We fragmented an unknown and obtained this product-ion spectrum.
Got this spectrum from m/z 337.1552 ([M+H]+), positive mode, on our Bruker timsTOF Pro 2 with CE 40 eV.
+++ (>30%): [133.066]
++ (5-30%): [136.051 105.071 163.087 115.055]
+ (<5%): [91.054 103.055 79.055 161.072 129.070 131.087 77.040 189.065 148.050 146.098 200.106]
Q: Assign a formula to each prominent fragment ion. 163.087 C9H11N2O+, 133.066 C9H9O+, 115.055 C9H7+, 105.071 C8H9+, 91.054 C7H7+
Lost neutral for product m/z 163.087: C11H10O2
Which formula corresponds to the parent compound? C20H20N2O3
Please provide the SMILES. O=C(CC1OCCc2ccccc21)Nc1ccc2c(c1)CCC(=O)N2
Identify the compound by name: 2-(3,4-dihydro-1H-2-benzopyran-1-yl)-N-(2-oxo-1,2,3,4-tetrahydroquinolin-6-yl)acetamide
